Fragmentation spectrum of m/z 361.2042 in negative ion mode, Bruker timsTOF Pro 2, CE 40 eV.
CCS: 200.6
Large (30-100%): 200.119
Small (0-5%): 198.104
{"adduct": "[M-H]-", "formula": "C22H26N4O", "fragments": "200.119 C12H14N3-; 198.104 C12H12N3-", "rdbe": "12", "smiles": "Cc1ccccc1C(C)NC(=O)N1CCC(c2nc3ccccc3[nH]2)CC1"}
